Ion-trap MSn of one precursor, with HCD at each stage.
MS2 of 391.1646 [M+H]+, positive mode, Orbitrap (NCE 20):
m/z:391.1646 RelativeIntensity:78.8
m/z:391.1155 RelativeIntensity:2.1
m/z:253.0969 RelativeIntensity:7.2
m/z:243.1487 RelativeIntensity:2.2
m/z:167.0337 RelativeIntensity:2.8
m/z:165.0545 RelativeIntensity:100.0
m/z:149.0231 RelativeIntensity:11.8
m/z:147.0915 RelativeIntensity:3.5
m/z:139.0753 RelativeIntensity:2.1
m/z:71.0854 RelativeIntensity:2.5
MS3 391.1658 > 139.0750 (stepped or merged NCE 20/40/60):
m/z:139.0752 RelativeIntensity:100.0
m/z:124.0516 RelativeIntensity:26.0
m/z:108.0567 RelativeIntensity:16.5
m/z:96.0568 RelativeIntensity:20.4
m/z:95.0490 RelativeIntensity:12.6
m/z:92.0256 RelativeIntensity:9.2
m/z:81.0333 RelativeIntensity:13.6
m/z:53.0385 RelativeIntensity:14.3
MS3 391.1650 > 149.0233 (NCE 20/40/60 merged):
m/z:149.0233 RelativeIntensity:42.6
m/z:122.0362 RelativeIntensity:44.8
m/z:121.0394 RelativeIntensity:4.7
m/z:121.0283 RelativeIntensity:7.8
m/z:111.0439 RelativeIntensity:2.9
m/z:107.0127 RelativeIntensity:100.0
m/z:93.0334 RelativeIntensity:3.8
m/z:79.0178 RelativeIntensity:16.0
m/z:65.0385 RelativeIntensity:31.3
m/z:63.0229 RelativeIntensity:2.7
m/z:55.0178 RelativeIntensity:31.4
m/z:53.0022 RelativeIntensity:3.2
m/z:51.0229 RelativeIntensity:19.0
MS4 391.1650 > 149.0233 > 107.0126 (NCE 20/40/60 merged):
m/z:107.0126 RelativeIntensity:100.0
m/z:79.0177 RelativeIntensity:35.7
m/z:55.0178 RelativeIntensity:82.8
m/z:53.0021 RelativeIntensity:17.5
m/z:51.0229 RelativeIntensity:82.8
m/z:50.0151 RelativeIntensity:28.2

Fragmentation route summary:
C23H23N2O4+ -(C15H12N2O2)-> C8H11O2+
C23H23N2O4+ -(C15H18N2O)-> C8H5O3+ -(C2H2O)-> C6H3O2+
Q: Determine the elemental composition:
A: C23H22N2O4
Q: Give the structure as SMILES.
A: COc1cccc(OC)c1C(=O)Nc1cccc(NC(=O)c2ccccc2C)c1
